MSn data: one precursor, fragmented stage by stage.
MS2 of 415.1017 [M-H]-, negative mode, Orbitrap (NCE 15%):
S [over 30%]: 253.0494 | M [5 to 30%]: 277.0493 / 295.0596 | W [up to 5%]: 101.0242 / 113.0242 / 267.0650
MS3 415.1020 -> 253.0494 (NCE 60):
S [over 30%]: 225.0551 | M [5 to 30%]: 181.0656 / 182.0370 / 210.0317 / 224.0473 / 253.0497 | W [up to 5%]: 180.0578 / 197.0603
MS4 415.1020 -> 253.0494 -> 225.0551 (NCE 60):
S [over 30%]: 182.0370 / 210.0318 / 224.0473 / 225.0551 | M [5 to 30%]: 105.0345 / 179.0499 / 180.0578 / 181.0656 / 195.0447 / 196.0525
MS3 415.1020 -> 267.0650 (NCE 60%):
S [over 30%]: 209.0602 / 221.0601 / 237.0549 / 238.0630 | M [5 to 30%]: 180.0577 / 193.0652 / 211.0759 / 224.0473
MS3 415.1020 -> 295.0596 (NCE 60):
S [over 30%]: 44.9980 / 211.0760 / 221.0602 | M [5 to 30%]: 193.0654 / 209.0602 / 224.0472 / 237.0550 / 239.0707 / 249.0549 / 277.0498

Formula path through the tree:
C21H19O9- -(C6H10O5)-> C15H9O4- -(CO)-> C14H9O3-
C21H19O9- -(C5H8O5)-> C16H11O4-
C21H19O9- -(C4H8O4)-> C17H11O5-
1. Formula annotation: C21H20O9
2. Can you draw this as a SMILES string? Cc1cc(OC2OC(CO)C(O)C(O)C2O)c2c(c1)C(=O)c1cccc(O)c1C2=O
3. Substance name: Chrysophanein
4. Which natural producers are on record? Picramnia latifolia
